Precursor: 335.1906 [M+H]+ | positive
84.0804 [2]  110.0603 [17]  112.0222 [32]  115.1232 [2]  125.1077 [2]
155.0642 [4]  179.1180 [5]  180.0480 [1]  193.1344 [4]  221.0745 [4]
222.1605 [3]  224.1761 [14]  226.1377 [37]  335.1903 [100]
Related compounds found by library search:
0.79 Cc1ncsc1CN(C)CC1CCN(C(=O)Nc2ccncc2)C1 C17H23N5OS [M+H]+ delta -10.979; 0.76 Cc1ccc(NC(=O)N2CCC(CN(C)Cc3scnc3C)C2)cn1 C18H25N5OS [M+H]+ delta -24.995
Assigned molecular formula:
C17H26N4OS
Product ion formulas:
226.1377 C11H20N3S+; 224.1761 C12H22N3O+; 179.1180 C10H15N2O+; 112.0222 C5H6NS+; 110.0603 C6H8NO+
What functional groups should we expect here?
tertiary amine; pyrrolidine; thiazole
SMILES:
Cc1ncsc1CN(C)CC1CCN(Cc2c(C)noc2C)C1
Instrument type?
Bruker timsTOF Pro 2
CE:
20 eV
CCS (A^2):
174.3
